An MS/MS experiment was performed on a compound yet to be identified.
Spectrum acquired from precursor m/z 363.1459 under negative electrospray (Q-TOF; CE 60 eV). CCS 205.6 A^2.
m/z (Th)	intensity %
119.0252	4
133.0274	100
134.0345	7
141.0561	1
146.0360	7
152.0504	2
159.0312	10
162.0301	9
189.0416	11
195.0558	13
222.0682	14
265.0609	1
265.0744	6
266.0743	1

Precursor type [M-H]-; M(neutral) = 363.1459 + 1.0073 = 364.1532 Da.
Candidates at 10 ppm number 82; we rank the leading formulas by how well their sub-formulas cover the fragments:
C20H20N4O3 -1.0 ppm, 99%
C15H21ClN8O +1.3 ppm, 99%
C13H20N10OS -2.9 ppm, 99%
C13H17FN10O2 +3.2 ppm, 99%
Fragment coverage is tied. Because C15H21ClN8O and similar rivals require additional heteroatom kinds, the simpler C20H20N4O3 is chosen (-1.0 ppm; RDBE 13).
Peak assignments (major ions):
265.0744 C14H9N4O2-, loss of C6H10O
189.0416 C8H5N4O2-, loss of C12H14O
162.0301 C7H4N3O2-, loss of C13H15NO
159.0312 C7H3N4O-, loss of C13H16O2
146.0360 C7H4N3O-, loss of C13H15NO2
119.0252 C6H3N2O-, loss of C14H16N2O2
Fragment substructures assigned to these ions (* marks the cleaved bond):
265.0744 *C(c1ccccc1)N(*)C(=O)c1cnc2[nH]c(=O)[nH]c2c1
189.0416 *CN(*)C(=O)c1cnc2[nH]c(=O)[nH]c2c1
162.0301 *C(=O)c1cnc2[nH]c(=O)[nH]c2c1
Record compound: 6-{1-phenyl-7-oxa-2-azaspiro[3.5]nonane-2-carbonyl}-1H,2H,3H-imidazo[4,5-b]pyridin-2-one [C20H20N4O3] O=C(c1cnc2[nH]c(=O)[nH]c2c1)N1CC2(CCOCC2)C1c1ccccc1
